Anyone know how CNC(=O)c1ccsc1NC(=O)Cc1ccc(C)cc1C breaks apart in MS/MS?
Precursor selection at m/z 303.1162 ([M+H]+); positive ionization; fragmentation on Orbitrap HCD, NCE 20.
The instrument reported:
119.0855 19 C9H11+
126.0008 16 C5H4NOS+
157.0430 29 C6H9N2OS+
272.0742 100 C15H14NO2S+
